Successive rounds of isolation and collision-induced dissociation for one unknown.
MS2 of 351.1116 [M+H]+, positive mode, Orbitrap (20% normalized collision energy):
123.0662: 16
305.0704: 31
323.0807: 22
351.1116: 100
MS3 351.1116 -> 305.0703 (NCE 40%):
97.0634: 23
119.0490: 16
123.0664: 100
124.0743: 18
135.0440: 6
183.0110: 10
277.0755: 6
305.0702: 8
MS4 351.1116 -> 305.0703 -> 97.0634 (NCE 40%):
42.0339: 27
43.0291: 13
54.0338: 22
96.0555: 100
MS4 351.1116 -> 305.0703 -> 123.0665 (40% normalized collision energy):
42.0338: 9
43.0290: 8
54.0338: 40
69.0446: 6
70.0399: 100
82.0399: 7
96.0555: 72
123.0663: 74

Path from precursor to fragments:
C15H19N4O4S+ -(C2H6O)-> C13H13N4O3S+ -(C9H6NO3S)-> C4H7N3+
C15H19N4O4S+ -(C2H6O)-> C13H13N4O3S+ -(C8H6O3S)-> C5H7N4+
MolecularFormula:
C15H18N4O4S
Suggested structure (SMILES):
CCOC(=O)c1cc(S(=O)(=O)N2CCn3cnnc3C2)ccc1C
Library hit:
ethyl 2-methyl-5-{5H,6H,7H,8H-[1,2,4]triazolo[4,3-a]pyrazine-7-sulfonyl}benzoate
